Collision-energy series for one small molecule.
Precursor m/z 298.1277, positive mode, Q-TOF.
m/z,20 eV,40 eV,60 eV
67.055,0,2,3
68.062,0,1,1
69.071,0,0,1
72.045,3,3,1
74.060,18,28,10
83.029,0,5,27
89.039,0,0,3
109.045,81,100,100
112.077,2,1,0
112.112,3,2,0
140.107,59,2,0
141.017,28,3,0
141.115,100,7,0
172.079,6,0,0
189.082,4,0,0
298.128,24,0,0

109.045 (C7H6F+) becomes the base peak at high energy, while 141.115 (C8H15NO+) holds that role at low energy.
Adduct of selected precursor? [M+H]+. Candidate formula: C15H20FNO2S. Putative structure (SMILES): CC(C(=O)NC1CCCC1)S(=O)Cc1ccccc1F. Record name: N-cyclopentyl-2-[(2-fluorophenyl)methanesulfinyl]propanamide.
